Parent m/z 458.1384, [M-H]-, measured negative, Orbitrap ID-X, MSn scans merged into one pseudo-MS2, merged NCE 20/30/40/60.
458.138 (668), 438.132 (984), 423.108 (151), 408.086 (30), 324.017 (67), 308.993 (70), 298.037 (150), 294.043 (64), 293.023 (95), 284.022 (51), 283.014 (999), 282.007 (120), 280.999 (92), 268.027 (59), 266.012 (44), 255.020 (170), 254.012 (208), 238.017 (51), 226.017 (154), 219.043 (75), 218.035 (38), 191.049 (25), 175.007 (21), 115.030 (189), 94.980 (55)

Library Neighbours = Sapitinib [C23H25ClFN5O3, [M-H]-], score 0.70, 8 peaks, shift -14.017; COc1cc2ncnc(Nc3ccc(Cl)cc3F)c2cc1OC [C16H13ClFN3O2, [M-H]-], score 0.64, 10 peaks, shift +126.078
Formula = C22H23ClFN5O3
Neutral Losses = FH (hydrogen fluoride) to 438.132
Rdbe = 13
Smiles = COc1cc2ncnc(Nc3cccc(Cl)c3F)c2cc1OC(=O)N1CCN(C)CC1C
